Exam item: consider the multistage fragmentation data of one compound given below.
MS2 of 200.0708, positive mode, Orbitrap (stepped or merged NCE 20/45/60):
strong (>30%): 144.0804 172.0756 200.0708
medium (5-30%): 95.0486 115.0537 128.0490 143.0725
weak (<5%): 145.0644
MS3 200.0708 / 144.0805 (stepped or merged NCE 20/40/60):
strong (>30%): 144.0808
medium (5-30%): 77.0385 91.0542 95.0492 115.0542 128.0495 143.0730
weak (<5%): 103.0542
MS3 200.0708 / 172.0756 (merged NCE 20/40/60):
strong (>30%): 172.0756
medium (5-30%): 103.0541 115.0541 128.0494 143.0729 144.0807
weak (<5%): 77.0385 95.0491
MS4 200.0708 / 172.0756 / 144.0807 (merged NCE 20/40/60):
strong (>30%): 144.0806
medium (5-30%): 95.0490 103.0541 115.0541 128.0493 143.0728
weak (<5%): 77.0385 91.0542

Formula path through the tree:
C12H10NO2+, minus C2O2 gives C10H10N+
C12H10NO2+, minus CO gives C11H10NO+, minus CO gives C10H10N+
Question: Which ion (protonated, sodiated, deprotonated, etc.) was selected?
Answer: [M+H-2H2O]+
Question: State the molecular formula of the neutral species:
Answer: C12H13NO4
Question: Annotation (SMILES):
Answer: COc1cccc(N2CC(C(=O)O)CC2=O)c1
